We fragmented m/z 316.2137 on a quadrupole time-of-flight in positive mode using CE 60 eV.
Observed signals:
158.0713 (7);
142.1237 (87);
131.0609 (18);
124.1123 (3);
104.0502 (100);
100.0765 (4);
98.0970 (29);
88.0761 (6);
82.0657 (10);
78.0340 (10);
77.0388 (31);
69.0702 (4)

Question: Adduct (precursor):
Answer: [M+H]+
Question: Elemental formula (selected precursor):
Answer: C17H26N5O+
Question: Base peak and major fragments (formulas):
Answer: 158.0713 C9H8N3+, 142.1237 C8H16NO+, 104.0502 C7H6N+, 98.0970 C6H12N+, 88.0761 C4H10NO+, 82.0657 C5H8N+, 77.0388 C6H5+, 69.0702 C5H9+
Question: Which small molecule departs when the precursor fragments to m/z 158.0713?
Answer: C8H18N2O
Question: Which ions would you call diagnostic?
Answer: 77.0388 = phenyl
Question: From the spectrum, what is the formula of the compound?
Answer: C17H25N5O
Question: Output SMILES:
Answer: OCCN1CCC(CNCc2ccc(-n3cncn3)cc2)CC1
